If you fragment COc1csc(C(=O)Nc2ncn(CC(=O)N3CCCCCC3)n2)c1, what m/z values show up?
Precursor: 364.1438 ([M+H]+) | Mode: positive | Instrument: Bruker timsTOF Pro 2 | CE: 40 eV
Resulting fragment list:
strong (>30%): 98.0976 [C6H12N+] 141.0013 [C6H5O2S+] 346.1345 [C16H20N5O2S+]
medium (5-30%): 112.1129 [C7H14N+] 115.0220 [C5H7OS+] 140.1079 [C8H14NO+] 250.1304 [C11H16N5O2+] 364.1446 [C16H22N5O3S+]
Collision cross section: 193.4
